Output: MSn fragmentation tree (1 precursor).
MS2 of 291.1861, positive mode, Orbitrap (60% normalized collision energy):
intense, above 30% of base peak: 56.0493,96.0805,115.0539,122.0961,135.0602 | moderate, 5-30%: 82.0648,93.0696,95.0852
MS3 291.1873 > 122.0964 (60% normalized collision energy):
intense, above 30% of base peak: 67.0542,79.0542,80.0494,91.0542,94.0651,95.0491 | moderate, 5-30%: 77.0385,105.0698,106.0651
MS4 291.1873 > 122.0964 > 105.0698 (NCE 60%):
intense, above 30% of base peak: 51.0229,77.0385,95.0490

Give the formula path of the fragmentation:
C17H24FN2O+ -(C9H12FNO)-> C8H12N+ -(H3N)-> C8H9+
1. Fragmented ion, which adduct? [M+H]+
2. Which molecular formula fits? C17H23FN2O
3. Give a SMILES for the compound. O=C(CCC1CCNCC1)NC1CC1c1cccc(F)c1
4. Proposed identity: N-[2-(3-fluorophenyl)cyclopropyl]-3-(piperidin-4-yl)propanamide
